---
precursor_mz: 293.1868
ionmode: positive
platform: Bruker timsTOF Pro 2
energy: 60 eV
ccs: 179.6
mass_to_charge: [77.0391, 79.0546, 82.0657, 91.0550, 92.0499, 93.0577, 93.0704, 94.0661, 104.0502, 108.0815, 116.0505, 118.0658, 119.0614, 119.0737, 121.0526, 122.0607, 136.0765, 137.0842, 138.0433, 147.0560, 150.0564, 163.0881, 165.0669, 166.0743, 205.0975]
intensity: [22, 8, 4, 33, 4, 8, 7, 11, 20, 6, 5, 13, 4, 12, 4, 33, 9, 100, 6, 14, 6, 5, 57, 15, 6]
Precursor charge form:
[M+H]+
Monoisotopic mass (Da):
292.1787
Give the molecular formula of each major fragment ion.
166.0743 C8H10N2O2+, 165.0669 C8H9N2O2+, 147.0560 C8H7N2O+, 137.0842 C8H11NO+, 122.0607 C7H8NO+, 118.0658 C8H8N+, 104.0502 C7H6N+, 77.0391 C6H5+
Composition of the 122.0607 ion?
C7H8NO+
What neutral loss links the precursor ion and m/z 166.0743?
C8H15O
Proposed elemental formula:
C16H24N2O3
Note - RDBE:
6
Substructures:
amide, phenol, methoxy, pyridine
Structure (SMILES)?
COC(C)(CNC(=O)c1cc(O)nc(C(C)C)c1)C1CC1
